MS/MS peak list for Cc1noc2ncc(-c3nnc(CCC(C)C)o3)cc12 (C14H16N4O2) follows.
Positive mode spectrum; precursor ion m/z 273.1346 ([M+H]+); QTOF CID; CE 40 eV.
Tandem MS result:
s [over 30%]: 161.035	133.040 [C7H5N2O+]	175.062 [C8H7N4O+]	81.070	131.048 | m [5 to 30%]: 105.045 [C6H5N2+]	160.039	134.024
Ion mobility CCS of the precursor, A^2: 171.4
